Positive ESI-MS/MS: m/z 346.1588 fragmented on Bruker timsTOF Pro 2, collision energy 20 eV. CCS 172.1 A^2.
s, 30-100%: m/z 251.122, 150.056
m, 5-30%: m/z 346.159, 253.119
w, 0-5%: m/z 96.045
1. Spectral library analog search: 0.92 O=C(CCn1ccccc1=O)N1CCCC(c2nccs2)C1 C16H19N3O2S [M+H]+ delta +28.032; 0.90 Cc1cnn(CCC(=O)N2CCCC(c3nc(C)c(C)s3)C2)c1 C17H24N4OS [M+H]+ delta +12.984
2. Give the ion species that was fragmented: [M+H]+
3. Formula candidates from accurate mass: C18H23N3O2S (+1.2 ppm), C20H21F2NO2 (-7.3 ppm), C15H24F5NS (-10.0 ppm), C14H24F4NO2P (+10.0 ppm); 58 CHNOPSFCl formulas within 10 ppm
4. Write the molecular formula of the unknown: C18H23N3O2S
5. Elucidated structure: Cc1nc(C2CCCN(C(=O)CCn3ccccc3=O)C2)sc1C
6. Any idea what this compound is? 1-{3-[3-(4,5-dimethyl-1,3-thiazol-2-yl)piperidin-1-yl]-3-oxopropyl}-1,2-dihydropyridin-2-one
